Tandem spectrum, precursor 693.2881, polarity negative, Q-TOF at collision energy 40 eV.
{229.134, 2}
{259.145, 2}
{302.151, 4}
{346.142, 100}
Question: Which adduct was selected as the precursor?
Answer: [2M-H]-
Question: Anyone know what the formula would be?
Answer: C17H21N3O5
Question: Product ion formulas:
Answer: 346.142 C17H20N3O5-; 302.151 C16H20N3O3-
Question: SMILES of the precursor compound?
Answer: NC(=O)C1CCOC1C1CCN(C(=O)c2ccc(C(=O)O)nc2)CC1
